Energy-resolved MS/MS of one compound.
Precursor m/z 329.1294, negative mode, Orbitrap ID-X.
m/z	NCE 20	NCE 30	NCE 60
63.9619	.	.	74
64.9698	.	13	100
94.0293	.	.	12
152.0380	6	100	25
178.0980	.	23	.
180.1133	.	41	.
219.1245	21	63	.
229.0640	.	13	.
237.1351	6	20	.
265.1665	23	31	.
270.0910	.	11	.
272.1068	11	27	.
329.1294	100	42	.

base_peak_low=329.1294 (C13H21N4O4S-); base_peak_high=64.9698 (HO2S-)
1. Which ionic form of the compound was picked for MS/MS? [M-H]-
2. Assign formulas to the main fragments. 272.1068 C11H18N3O3S-, 270.0910 C11H16N3O3S-, 229.0640 C9H13N2O3S-, 180.1133 C9H14N3O-, 178.0980 C9H12N3O-, 152.0380 C4H10NO3S-, 64.9698 HO2S-, 63.9619 O2S-
3. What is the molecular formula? C13H22N4O4S
4. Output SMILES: CCOCCNS(=O)(=O)c1cccc(N(C)CC(=O)NC)n1
